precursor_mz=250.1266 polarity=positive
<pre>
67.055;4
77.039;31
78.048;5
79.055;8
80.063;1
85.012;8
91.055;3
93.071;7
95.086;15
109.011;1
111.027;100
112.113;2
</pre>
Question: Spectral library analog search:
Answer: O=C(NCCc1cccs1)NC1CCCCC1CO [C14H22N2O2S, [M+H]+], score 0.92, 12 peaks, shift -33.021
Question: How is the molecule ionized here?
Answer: [M+H-H2O]+
Question: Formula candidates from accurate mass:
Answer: C7H21N7S2 (-0.4 ppm), C12H15F2N5 (+1.3 ppm), C14H21NO2S (+2.2 ppm), C9H22ClN5S (+5.4 ppm), C11H19F2NO4 (+6.3 ppm); 10 CHNOPSFCl formulas within 10 ppm
Question: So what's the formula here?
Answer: C14H21NO2S
Question: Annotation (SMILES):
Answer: CC(C(=O)NCC1(O)CCCCC1)c1cccs1
Question: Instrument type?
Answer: Bruker timsTOF Pro 2
Question: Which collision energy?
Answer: 60 eV
Question: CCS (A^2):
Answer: 156.4
